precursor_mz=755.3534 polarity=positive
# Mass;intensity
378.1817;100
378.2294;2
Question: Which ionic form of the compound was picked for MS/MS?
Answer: [2M+H]+
Question: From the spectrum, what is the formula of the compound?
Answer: C22H23N3O3
Question: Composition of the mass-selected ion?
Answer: C44H47N6O6+
Question: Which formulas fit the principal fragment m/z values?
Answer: 378.1817 C22H24N3O3+
Question: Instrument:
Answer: Bruker timsTOF Pro 2
Question: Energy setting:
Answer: 20 eV
Question: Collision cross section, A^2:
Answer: 279.3
